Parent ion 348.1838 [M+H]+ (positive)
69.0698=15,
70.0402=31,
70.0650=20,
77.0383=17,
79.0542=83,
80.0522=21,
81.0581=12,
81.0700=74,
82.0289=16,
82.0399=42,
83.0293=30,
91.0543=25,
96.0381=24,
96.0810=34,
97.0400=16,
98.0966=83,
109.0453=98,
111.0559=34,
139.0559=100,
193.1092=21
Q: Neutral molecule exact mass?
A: 347.1758
Q: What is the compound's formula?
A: C17H22FN5O2
Q: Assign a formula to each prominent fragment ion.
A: 139.0559 C8H8FO+; 109.0453 C7H6F+; 79.0542 C6H7+
Q: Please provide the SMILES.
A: c1c(F)cc(CNC(=O)N2CCCC(Cn3ccnn3)C2)cc1OC
Q: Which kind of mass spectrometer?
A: Bruker timsTOF Pro 2
Q: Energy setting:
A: 60 eV
Q: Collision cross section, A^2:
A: 181.4
